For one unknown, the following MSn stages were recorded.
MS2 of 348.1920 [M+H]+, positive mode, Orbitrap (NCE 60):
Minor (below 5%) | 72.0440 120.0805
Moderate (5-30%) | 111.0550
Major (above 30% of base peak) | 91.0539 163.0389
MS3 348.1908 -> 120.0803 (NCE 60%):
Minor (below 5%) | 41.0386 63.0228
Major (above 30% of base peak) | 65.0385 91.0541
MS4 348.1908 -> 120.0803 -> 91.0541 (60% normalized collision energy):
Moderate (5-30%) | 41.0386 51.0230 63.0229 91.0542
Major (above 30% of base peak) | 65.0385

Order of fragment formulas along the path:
C18H26N3O4+ -(C10H16N2O4)-> C8H10N+ -(CH3N)-> C7H7+
FORMULA	C18H25N3O4
SMILES	CN(C)C(=O)N1CCC(CNC(=O)c2cccc3c2OCCO3)CC1
